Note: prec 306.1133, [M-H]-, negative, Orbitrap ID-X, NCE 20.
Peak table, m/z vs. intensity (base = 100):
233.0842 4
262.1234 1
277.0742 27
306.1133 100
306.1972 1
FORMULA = C19H17NO3
SMILES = CCOc1ccc(NC(=O)c2cc3ccccc3cc2O)cc1
